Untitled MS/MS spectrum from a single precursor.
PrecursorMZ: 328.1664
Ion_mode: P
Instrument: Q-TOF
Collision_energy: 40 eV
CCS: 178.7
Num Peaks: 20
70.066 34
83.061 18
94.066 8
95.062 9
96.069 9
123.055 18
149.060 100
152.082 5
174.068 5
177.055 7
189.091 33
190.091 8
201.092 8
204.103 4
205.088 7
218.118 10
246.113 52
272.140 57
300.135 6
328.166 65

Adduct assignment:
[M+H]+
Any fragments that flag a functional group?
70.066 = pyrrolinium (proline/pyrrolidine immonium)
Empirical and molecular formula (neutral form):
C18H21N3O3
Equivalents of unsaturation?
10
Compound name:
1-[2-(2,3-dihydro-1,4-benzodioxin-5-yl)pyrrolidin-1-yl]-2-(2-methyl-1H-imidazol-1-yl)ethan-1-one
Assigned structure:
Cc1nccn1CC(=O)N1CCCC1c1cccc2c1OCCO2
